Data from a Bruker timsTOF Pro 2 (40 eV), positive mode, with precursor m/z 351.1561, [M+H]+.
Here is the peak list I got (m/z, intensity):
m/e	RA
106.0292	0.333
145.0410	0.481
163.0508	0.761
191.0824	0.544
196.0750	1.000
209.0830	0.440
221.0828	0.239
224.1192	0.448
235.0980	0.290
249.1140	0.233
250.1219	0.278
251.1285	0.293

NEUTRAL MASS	350.1491
PRECURSOR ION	C18H19N6O2+
FRAGMENTS	209.0830 C12H9N4+; 145.0410 C8H5N2O+; 106.0292 C6H4NO+
FORMULA	C18H18N6O2
RDBE	13
GROUPS	amide, aniline nitrogen, pyridine, pyrrolidine
SMILES	Cc1noc(-c2cccnc2NC2CCN(C(=O)c3ccncc3)C2)n1
